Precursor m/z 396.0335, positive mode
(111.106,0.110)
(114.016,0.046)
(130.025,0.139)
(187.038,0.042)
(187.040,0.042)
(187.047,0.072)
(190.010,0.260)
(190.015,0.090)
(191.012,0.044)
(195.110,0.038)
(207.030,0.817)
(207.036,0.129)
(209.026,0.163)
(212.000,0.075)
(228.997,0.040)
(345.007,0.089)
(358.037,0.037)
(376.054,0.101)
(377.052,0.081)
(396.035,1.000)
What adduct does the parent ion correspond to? [M+Na]+
Which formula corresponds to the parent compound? C15H11ClF3N3O3
Major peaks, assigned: 358.037 C15H11ClFN3NaO3+; 207.030 C8H9ClN2NaO+
Suggested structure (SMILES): CNC(=O)c1cc(NC(=O)c2ccc(C(F)(F)F)[nH]c2=O)ccc1Cl
Instrument: Bruker timsTOF Pro 2
CE: stepped 20/40/60 eV
CCS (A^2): 187.6
